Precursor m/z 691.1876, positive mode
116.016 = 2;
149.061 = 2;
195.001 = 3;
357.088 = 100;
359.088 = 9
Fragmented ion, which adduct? [2M+Na]+. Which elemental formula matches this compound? C16H18N2O4S. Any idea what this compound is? N-[(2,3-dihydro-1,4-benzodioxin-6-yl)methyl]-3-(4-methyl-2-oxo-2,3-dihydro-1,3-thiazol-3-yl)propanamide. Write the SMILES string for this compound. Cc1csc(=O)n1CCC(=O)NCc1ccc2c(c1)OCCO2. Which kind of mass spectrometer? Bruker timsTOF Pro 2. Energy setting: 60 eV. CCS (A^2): 250.4.
